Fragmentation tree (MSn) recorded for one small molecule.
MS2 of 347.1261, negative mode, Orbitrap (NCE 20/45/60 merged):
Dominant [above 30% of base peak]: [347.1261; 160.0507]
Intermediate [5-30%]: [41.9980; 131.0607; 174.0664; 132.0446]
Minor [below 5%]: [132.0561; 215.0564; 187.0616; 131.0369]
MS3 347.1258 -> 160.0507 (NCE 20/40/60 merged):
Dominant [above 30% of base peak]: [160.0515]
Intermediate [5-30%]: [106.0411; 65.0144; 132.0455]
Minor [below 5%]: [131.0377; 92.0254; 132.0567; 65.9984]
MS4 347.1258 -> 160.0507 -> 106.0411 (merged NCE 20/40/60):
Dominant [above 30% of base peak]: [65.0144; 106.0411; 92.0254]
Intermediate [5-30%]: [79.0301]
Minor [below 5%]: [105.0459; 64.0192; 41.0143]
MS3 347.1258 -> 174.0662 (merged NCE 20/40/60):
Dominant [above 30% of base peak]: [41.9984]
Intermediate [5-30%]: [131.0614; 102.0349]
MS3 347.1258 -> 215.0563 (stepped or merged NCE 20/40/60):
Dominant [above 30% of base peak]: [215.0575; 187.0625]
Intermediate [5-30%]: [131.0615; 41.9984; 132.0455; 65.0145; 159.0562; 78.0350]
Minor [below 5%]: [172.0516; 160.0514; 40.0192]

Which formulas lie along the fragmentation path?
C18H15N6O2- -(C10H9N3O)-> C8H6N3O- -(C3H2O)-> C5H4N3-
C18H15N6O2- -(C9H7N3O)-> C9H8N3O-
C18H15N6O2- -(C8H8N2)-> C10H7N4O2-
Q: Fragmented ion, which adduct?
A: [M-H]-
Q: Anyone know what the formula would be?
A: C18H16N6O2
Q: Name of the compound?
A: 7-[(1-methyl-1H-indazol-3-yl)carbonyl]-5,6,7,8-tetrahydropyrazolo[1,5-a]pyrido[4,3-d]pyrimidin-9(1H)-one
Q: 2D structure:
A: Cn1nc(C(=O)N2CCc3nc4cc[nH]n4c(=O)c3C2)c2ccccc21
